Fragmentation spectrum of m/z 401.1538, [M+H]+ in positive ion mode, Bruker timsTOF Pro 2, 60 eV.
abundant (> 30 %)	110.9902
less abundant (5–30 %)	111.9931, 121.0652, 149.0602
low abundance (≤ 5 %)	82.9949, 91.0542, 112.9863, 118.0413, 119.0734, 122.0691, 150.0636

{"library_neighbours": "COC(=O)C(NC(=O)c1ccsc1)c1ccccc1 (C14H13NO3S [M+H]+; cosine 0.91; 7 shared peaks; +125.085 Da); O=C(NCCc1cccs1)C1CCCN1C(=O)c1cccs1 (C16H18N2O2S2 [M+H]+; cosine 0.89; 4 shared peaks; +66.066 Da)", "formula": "C21H24N2O4S", "groups": "ester; amide; methoxy; benzene ring; piperidine; thiophene", "smiles": "COC(=O)c1ccc(CN(C)C(=O)C2CCN(C(=O)c3cccs3)CC2)cc1"}
